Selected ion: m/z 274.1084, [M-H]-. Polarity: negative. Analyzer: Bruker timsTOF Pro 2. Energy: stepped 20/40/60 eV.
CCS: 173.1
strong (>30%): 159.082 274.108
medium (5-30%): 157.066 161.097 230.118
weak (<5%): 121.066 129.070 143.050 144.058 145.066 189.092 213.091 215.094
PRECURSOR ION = C15H16NO4-
FRAGMENTS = 230.118 C14H16NO2-, 161.097 C11H13O-, 159.082 C11H11O-, 157.066 C11H9O-
NEUTRAL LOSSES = CO2 (carbon dioxide) to 230.118
FORMULA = C15H17NO4
SMILES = Cc1ccc(C)c2c(C)c(C(=O)NC(C)C(=O)O)oc12
